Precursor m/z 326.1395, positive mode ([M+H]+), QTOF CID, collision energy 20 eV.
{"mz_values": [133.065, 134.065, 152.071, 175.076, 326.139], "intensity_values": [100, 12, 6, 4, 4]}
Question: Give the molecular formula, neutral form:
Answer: C19H19NO4
Question: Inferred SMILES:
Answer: O=C(O)Cc1ccccc1NC(=O)CC1OCCc2ccccc21
